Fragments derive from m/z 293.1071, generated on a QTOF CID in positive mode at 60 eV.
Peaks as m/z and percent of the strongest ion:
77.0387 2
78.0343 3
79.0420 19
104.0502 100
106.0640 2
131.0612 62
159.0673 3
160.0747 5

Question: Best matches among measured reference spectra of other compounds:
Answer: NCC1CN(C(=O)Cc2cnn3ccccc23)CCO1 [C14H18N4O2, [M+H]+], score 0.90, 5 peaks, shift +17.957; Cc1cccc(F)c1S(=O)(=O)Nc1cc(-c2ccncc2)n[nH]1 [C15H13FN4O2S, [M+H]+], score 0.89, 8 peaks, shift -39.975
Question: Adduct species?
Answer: [M+H]+
Question: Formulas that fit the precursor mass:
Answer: C13H16N4O2S (+1.5 ppm), C10H20ClF3N2S (+3.6 ppm), C8H16F4N4OS (+5.9 ppm); 40 CHNOPSFCl formulas within 10 ppm
Question: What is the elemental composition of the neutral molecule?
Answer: C13H16N4O2S
Question: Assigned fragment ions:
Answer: 79.0420 C5H5N+, 78.0343 C5H4N+
Question: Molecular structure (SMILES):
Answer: O=S(=O)(CCC1CC1)Nc1cc(-c2ccncc2)n[nH]1
Question: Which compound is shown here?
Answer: 2-cyclopropyl-N-[3-(pyridin-4-yl)-1H-pyrazol-5-yl]ethane-1-sulfonamide
